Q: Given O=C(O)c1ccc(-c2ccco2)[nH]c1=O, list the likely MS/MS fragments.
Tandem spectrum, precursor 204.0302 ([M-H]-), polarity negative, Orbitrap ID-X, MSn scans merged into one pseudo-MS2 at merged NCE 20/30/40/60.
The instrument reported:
m/z 132.045 100 [C8H6NO-]; 160.040 42 [C9H6NO2-]; 131.037 26 [C8H5NO-]; 204.029 20 [C10H6NO4-]; 104.050 10; 67.019 8 [C4H3O-]; 41.003 5; 158.024 4 [C9H4NO2-]; 49.008 2 [C4H-].
